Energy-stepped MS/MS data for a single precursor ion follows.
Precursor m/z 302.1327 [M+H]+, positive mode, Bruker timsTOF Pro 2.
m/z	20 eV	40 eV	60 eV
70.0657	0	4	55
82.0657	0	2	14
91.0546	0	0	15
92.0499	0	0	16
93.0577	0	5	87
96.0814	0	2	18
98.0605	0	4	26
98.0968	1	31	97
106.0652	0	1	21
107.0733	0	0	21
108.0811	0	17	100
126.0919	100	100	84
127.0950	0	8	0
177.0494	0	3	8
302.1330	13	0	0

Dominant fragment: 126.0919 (C7H12NO+) at low energy, 108.0811 (C7H10N+) at high energy.
Write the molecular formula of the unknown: C16H19N3OS. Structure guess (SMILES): CN1CCC(C(=O)Nc2ncc(-c3ccccc3)s2)CC1.
